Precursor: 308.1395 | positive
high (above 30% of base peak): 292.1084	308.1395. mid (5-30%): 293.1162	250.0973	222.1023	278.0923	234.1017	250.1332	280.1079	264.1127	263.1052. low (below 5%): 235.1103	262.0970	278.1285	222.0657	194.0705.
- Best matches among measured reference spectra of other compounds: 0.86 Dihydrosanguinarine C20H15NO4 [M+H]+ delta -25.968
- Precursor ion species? [M+H]+
- What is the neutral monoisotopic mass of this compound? 307.1321
- What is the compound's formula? C18H17N3O2
- Product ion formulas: 293.1162 C17H15N3O2+, 292.1084 C17H14N3O2+, 280.1079 C16H14N3O2+, 278.0923 C16H12N3O2+, 250.1332 C16H16N3+, 250.0973 C15H12N3O+, 234.1017 C15H12N3+, 222.1023 C14H12N3+
- Write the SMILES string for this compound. C(#N)c1c(N)nc2c(c1-c1ccc3c(c1)OCO3)CCCC2C
- Instrument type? Orbitrap ID-X
- Collision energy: 60% (normalized)
